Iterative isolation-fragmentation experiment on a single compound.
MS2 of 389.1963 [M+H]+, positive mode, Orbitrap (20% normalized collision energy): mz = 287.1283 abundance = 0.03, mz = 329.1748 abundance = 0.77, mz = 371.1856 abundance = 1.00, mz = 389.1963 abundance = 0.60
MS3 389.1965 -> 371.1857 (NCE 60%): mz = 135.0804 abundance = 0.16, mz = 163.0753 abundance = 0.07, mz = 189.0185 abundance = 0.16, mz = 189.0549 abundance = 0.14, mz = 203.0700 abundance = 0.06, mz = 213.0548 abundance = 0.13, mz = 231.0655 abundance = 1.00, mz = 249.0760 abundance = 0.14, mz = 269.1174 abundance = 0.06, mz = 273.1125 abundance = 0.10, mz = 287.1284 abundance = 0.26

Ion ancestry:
C22H29O6+ -(H2O)-> C22H27O5+
{"formula": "C22H28O6", "class": "Benzopyrans / 1-benzopyrans", "smiles": "c1(C(CCC)CC(=O)O)c2c(c(O)c3c1OC(C)C(C)C3=O)C=CC(C)(C)O2", "name": "Isoapetalic acid", "main_genus": "Calophyllum"}
